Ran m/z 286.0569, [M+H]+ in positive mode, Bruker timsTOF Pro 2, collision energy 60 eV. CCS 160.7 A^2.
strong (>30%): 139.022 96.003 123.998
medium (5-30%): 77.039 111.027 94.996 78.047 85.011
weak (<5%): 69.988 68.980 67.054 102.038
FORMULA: C12H15NO3S2
SMILES: CCc1ccc(C(=O)NC2(C(=O)O)CCSC2)s1
